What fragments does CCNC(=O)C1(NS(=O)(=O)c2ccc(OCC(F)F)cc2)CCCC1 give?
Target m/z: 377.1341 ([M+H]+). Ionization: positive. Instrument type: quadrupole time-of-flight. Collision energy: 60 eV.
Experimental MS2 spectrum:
x <- c(77.0395, 83.0297, 84.0813, 92.0262, 95.0300, 95.0496, 109.0289, 109.0456, 111.0247, 127.0356, 140.1074, 141.0009, 157.0467, 172.0576, 173.0413, 175.0575, 185.0526, 200.0884, 205.0138, 221.0075)
I <- c(12, 76, 75, 54, 10, 25, 18, 76, 100, 10, 13, 11, 65, 6, 49, 5, 29, 3, 12, 5)
Collision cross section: 185.0
